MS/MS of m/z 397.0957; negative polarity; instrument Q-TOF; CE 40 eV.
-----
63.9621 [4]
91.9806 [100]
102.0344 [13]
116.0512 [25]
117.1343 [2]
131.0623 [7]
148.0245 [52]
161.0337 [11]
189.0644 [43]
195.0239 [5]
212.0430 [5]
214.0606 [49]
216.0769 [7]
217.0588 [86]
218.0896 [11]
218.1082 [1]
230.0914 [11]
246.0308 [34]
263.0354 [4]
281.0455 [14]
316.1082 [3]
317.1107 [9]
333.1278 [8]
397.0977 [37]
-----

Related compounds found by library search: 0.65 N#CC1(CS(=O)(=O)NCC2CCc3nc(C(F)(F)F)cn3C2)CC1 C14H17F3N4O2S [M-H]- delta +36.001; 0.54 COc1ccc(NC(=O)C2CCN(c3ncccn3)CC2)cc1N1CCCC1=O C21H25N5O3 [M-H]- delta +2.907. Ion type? [M-H]-. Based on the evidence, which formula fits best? C17H17F3N4O2S. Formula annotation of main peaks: 218.0896 C9H11F3N3-, 189.0644 C8H8F3N2-, 161.0337 C6H4F3N2-, 102.0344 C7H4N-, 91.9806 CH2NO2S-, 63.9621 O2S-. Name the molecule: 1-(3-cyanophenyl)-N-{[2-(trifluoromethyl)-5H,6H,7H,8H-imidazo[1,2-a]pyridin-6-yl]methyl}methanesulfonamide. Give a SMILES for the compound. N(CC1CCc2nc(C(F)(F)F)cn2C1)S(=O)(=O)Cc1cccc(C#N)c1.
